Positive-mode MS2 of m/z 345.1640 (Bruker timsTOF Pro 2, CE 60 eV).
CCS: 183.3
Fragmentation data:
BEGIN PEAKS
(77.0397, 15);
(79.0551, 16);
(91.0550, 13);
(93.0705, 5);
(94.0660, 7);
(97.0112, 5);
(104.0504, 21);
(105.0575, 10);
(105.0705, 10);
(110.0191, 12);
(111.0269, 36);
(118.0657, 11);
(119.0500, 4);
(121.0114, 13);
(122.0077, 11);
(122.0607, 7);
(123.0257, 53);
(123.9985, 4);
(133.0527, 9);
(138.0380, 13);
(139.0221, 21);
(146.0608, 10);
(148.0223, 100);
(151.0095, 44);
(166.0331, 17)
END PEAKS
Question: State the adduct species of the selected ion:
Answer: [M+H]+
Question: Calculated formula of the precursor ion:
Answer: C19H25N2O2S+
Question: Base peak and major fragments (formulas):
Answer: 151.0095 C7H5NOS+, 148.0223 C8H6NS+, 123.0257 C7H7S+, 111.0269 C6H7S+, 104.0504 C7H6N+
Question: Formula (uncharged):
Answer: C19H24N2O2S
Question: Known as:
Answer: N-({2-[(propan-2-yloxy)methyl]phenyl}methyl)-4H,5H,6H,7H-thieno[3,2-c]pyridine-5-carboxamide
Question: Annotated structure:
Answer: N(Cc1ccccc1COC(C)C)C(=O)N1CCc2sccc2C1
